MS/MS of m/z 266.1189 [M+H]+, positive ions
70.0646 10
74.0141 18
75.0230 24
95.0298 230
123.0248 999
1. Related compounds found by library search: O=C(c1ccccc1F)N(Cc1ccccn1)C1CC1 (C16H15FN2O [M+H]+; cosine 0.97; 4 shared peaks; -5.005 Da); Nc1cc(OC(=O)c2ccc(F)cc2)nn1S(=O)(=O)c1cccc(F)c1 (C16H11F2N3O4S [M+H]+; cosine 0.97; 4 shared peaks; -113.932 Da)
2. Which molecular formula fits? C14H16FNO3
3. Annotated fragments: 123.0248 C7H4FO+, 95.0298 C6H4F+
4. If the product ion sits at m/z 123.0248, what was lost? C7H13NO2
5. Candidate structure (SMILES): CC(CN(C(=O)c1ccccc1F)C1CC1)C(=O)O
6. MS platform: Bruker timsTOF Pro 2
7. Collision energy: 40 eV
8. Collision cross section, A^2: 153.0
